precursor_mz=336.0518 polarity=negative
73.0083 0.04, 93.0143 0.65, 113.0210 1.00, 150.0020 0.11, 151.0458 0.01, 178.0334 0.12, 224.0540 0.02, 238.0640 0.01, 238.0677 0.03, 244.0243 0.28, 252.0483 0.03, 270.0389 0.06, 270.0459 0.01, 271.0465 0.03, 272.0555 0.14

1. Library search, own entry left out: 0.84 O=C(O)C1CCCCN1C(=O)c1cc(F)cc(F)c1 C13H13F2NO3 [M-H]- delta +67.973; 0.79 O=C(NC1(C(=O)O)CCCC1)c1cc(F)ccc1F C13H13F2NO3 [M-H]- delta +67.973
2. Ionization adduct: [M-H]-
3. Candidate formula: C16H13F2NO3S
4. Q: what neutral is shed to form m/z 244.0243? C3H5FO2
5. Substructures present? carboxylic acid; amide; benzene ring; thiophene; aryl fluoride
6. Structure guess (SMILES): O=C(Nc1sc2c(c1C(=O)O)CCCC2)c1c(F)cccc1F
7. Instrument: Bruker timsTOF Pro 2
8. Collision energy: 40 eV
9. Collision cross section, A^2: 175.1
